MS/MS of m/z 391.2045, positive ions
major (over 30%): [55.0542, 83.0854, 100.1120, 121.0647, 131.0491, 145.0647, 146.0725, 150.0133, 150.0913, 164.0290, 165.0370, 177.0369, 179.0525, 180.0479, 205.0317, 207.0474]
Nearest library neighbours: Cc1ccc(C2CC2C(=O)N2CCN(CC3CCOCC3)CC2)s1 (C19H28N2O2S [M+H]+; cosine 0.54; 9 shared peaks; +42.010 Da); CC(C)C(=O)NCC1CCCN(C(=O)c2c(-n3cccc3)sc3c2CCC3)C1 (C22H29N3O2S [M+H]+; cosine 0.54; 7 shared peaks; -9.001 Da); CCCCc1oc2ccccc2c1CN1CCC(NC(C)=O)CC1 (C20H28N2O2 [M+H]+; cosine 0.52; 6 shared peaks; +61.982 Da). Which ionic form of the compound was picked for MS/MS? [M+H]+. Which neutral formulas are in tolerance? C21H30N2O3S (-1.3 ppm), C15H31N6O2PS (+1.4 ppm), C16H30F4N2O2S (+2.1 ppm), C21H27F5O (-2.5 ppm); 40 CHNOPSFCl formulas within 5 ppm. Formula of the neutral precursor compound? C21H30N2O3S. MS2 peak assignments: 177.0369 C10H9OS+; 146.0725 C10H10O+; 145.0647 C10H9O+. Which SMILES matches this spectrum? COc1ccccc1C1C(C(=O)NC(C)C)SCC(=O)N1C1CCCCC1. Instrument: Orbitrap ID-X. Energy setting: NCE 60.
